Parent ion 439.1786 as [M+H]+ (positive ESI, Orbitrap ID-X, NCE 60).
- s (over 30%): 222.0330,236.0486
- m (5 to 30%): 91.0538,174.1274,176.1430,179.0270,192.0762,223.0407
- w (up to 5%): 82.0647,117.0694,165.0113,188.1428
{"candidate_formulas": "C11H26F4N10S2 (-1.4 ppm), C15H24F6N4O4 (+2.6 ppm), C20H28Cl2N6O (+2.6 ppm), C23H26N4O3S (-2.8 ppm); 100 CHNOPSFCl formulas within 5 ppm", "formula": "C23H26N4O3S", "precursor_ion": "C23H27N4O3S+", "fragments": "236.0486 C10H10N3O2S+; 223.0407 C9H9N3O2S+; 222.0330 C9H8N3O2S+; 192.0762 C9H10N3O2+; 176.1430 C12H18N+; 174.1274 C12H16N+; 117.0694 C9H9+; 91.0538 C7H7+", "smiles": "Cn1c(=O)c2c(SCC(=O)N3CCC(Cc4ccccc4)CC3)ccnc2n(C)c1=O"}
